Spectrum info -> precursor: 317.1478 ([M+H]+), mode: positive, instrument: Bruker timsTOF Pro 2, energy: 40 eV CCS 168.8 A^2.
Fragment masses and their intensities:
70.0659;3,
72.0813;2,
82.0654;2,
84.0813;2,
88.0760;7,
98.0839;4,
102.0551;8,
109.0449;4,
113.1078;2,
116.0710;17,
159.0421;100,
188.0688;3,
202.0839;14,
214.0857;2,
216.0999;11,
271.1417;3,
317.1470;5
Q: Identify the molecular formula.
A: C15H19F3N2O2
Q: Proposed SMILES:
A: O=C(O)CN1CCCN(Cc2ccc(C(F)(F)F)cc2)CC1
